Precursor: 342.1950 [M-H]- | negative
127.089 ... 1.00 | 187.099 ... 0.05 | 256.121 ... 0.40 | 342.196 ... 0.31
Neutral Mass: 343.2008
Formula: C18H25N5O2
Rdbe: 9
Smiles: C1(NC(=O)c2ccccc2)(c2nnn(CCC(C)(C)O)n2)CCCC1
Instrument: Bruker timsTOF Pro 2
Collision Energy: 20 eV
Ccs: 183.8
